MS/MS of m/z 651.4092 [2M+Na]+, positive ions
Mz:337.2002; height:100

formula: C18H26N4O
precursor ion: C36H52N8NaO2+
fragments: 337.2002 C18H26N4NaO+
instrument: Bruker timsTOF Pro 2
collision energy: stepped 20/40/60 eV
ccs: 246.1
